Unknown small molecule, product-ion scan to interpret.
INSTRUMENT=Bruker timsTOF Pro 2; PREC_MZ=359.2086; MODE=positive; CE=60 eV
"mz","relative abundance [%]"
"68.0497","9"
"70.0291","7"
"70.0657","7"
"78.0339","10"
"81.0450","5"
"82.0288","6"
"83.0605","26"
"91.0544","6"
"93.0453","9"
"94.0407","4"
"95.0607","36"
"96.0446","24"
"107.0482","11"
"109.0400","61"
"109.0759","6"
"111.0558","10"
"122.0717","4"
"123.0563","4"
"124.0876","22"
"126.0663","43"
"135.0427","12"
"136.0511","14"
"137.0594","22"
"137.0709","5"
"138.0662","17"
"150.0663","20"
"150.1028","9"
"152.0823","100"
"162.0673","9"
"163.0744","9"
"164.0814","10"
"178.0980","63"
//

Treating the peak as [M+H]+ leaves a neutral of 359.2086 - 1.0073 = 358.2013 Da.
At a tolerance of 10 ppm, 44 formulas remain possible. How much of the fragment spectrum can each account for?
C12H26N10OS +0.4 ppm, 100%
C16H27FN4O4 -0.9 ppm, 100%
C19H26N4O3 +2.3 ppm, 100%
Parsimony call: C19H26N4O3 (+2.3 ppm, RDBE 9) beats C12H26N10OS, which covers the fragments equally but needs more heteroatom kinds.
Proposed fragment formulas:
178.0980 C9H12N3O+, loss of C10H15NO2
152.0823 C7H10N3O+, loss of C12H17NO2
126.0663 C5H8N3O+, loss of C14H19NO2
109.0400 C5H5N2O+, loss of C14H22N2O2
95.0607 C5H7N2+, loss of C14H20N2O3
Which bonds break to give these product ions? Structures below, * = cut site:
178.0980 *CCN(CC*)c1nccc(OC)n1
126.0663 *N(*)c1nccc(OC)n1
109.0400 *c1nccc(OC)n1
95.0607 *CN1CCN(*)CC1
In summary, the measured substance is CCOc1ccccc1OCCN1CCN(c2nccc(OC)n2)CC1, of composition C19H26N4O3.
